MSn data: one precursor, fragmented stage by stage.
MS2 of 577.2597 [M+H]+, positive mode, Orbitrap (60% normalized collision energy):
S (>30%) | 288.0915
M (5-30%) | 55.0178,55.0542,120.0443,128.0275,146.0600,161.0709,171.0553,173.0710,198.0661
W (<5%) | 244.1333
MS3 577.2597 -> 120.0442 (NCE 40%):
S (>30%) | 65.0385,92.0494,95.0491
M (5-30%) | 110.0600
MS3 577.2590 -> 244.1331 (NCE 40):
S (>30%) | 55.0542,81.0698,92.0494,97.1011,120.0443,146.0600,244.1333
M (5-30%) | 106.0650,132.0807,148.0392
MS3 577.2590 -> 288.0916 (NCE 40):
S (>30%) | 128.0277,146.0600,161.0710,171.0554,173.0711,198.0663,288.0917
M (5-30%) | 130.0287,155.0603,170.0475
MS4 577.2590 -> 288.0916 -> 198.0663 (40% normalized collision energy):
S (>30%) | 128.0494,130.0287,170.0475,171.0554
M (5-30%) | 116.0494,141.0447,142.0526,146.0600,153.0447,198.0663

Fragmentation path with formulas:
C30H37N6O4S+ -(C23H31N5O3S)-> C7H6NO+
C30H37N6O4S+ -(C15H19N5O2S)-> C15H18NO2+
C30H37N6O4S+ -(C17H23NO3)-> C13H14N5OS+
formula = C30H36N6O4S
smiles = CCOC(=O)c1cccc(NC(=O)CCCCCCCSc2nnc(Cc3nn(C)c(=O)c4ccccc34)n2C)c1
name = IL-15-IN-1
